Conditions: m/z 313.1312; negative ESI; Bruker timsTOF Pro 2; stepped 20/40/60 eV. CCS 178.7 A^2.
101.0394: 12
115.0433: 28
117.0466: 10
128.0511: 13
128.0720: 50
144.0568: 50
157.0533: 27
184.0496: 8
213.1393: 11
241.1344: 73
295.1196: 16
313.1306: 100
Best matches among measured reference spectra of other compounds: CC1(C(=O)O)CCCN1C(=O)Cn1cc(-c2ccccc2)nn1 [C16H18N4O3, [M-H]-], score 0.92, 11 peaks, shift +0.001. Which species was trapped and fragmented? [M-H]-. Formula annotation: C16H18N4O3. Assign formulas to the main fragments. 295.1196 C16H15N4O2-; 144.0568 C8H6N3-; 128.0720 C6H10NO2-. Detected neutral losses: H2O (water) to 295.1196. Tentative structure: c1(-c2cn(CC(=O)N3CCCCC3C(=O)O)nn2)ccccc1.
